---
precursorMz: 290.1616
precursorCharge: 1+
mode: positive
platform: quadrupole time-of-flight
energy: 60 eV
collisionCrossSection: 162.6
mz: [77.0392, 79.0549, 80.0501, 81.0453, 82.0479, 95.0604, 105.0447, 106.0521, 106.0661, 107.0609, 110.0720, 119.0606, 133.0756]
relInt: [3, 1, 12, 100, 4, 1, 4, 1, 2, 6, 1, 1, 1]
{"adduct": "[M+H]+", "neutral_mass": "289.1539", "candidate_formulas": "C14H19N5O2 (+1.6 ppm), C9H22F3N5S (-1.7 ppm), C11H23ClF3N3 (+3.7 ppm), C13H23NO6 (+6.2 ppm); 11 CHNOPSFCl formulas within 10 ppm", "formula": "C14H19N5O2", "fragments": "107.0609 C6H7N2+; 81.0453 C4H5N2+; 80.0501 C5H6N+", "smiles": "CN(Cc1cc[nH]n1)C(=O)C1CCCOC1c1cn[nH]c1", "name": "(2R,3R)-N-methyl-N-[(1H-pyrazol-3-yl)methyl]-2-(1H-pyrazol-4-yl)oxane-3-carboxamide"}
